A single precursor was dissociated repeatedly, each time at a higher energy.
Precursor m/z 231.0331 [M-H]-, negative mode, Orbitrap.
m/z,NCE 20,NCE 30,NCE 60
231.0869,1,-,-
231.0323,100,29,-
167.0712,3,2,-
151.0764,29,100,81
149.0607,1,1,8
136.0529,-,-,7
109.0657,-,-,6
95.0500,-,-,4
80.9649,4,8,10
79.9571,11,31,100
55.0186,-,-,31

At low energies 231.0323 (C9H11O5S-) dominates the spectrum; 79.9571 (O3S-) does so at high energies.
What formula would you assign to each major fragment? 151.0764 C9H11O2-; 79.9571 O3S-. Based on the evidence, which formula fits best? C9H12O5S. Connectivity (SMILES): Cc1cc(OS(=O)(=O)O)c(C)c(O)c1C.
